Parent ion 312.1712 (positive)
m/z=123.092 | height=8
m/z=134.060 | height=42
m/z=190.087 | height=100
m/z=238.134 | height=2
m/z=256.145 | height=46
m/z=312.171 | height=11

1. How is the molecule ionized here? [M+H]+
2. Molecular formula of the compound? C18H21N3O2
3. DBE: 10
4. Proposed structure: CCC(=O)N(C)c1ccccc1C(=O)NCc1ccncc1C
5. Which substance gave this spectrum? 2-(N-methylpropanamido)-N-[(3-methylpyridin-4-yl)methyl]benzamide
6. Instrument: Bruker timsTOF Pro 2
7. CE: 20 eV
8. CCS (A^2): 171.6
